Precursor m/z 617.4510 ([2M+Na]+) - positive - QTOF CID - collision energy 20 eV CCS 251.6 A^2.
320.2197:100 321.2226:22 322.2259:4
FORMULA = C17H31NO3
